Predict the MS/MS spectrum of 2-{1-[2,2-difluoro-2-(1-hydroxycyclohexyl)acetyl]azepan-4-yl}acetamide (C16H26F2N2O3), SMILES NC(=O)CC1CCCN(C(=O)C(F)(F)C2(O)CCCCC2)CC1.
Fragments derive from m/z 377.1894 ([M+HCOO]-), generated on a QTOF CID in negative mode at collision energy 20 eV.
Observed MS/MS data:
strong (>30%): 331.185 [C16H25F2N2O3-] 233.111 [C10H15F2N2O2-]
medium (5-30%): 377.189 291.173
